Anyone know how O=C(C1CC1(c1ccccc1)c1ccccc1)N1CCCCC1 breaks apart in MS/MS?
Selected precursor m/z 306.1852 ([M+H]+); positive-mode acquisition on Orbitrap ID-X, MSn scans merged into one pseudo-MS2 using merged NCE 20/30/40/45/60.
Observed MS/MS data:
+++, > 30 %: m/z 91.0541 115.0540 306.1856
++, 5–30 %: m/z 65.0384 69.0696 200.1433 202.0776 203.0855
